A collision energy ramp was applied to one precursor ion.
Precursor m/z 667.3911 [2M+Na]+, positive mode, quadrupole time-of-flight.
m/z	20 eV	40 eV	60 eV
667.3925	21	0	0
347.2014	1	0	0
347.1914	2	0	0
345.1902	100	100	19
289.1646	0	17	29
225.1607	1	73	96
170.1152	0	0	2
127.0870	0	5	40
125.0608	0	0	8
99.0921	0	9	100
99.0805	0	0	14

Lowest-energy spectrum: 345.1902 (C16H26N4NaO3+) on top. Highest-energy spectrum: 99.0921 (C5H11N2+) on top.
- Assign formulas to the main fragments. 345.1902 C16H26N4NaO3+, 127.0870 C6H11N2O+, 99.0921 C5H11N2+, 99.0805 C6H11O+
- Based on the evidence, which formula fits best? C16H26N4O3
- Structure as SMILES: CCc1nc(CN2CCN(C(=O)C3CCCOC3C)CC2)no1
